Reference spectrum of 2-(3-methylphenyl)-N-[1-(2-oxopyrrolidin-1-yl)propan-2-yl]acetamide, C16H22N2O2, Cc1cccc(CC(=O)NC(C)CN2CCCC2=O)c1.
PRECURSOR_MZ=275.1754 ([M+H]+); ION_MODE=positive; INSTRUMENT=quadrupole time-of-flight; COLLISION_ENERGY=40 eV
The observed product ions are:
m/z,Relative
69.0339,5
77.0389,3
79.0546,3
98.0969,6
103.0547,3
105.0703,53
125.1076,6
126.0919,100
Ion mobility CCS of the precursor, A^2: 164.6
